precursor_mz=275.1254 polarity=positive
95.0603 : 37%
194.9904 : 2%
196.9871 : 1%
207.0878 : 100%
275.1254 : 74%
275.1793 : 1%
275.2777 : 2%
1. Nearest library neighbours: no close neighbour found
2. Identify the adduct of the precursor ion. [M+H]+
3. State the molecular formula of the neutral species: C12H14N6O2
4. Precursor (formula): C12H15N6O2+
5. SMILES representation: Cn1c(=O)c2c(ncn2CCn2cccn2)n(C)c1=O
6. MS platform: Orbitrap ID-X
7. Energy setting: NCE 20%
